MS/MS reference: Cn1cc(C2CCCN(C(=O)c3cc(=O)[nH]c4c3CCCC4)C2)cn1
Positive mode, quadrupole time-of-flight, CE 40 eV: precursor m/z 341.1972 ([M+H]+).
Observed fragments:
Tall, 30-100% at m/z 176.072 [C10H10NO2+].
Medium, 5-30% at m/z 120.082 [C8H10N+] 148.077 [C9H10NO+] 341.198 [C19H25N4O2+].
Short, 0-5% at m/z 95.061 [C5H7N2+] 130.066 [C9H8N+] 149.108 [C9H13N2+] 150.093 [C9H12NO+] 164.119 [C9H14N3+].
